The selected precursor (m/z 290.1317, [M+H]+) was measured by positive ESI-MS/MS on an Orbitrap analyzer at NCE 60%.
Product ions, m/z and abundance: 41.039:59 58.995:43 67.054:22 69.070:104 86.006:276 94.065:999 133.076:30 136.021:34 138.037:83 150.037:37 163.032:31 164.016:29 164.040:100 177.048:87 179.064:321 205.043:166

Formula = C15H19N3OS
Smiles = c1(C)c(C(=O)NC2(C)CCC2)cc(C)n1-c1nccs1
